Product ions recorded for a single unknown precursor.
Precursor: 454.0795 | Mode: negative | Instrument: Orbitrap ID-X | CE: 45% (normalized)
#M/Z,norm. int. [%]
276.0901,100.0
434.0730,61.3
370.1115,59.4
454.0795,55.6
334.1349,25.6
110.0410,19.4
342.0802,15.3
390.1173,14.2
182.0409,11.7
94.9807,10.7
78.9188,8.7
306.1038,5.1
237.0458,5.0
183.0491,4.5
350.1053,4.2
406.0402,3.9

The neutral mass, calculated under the [M-H]- assumption, is 454.0795 + 1.0073 = 455.0868 Da.
Mass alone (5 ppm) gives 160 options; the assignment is C20H20ClF2N3O3S, error -3.1 ppm, RDBE 11.
Interpretation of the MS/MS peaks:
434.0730 C20H18ClFN3O3S-, loss of hydrogen fluoride (FH)
406.0402 C18H14ClFN3O3S-, loss of C2H5F
110.0410 C6H5FN-, loss of C14H14ClFN2O3S
What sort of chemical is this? Benzene and substituted derivatives / Sulfanilides
Answer: C20H20ClF2N3O3S, O=C(c1cc(S(=O)(=O)Nc2ccccc2F)c(F)cc1Cl)N1CCN2CCCC2C1
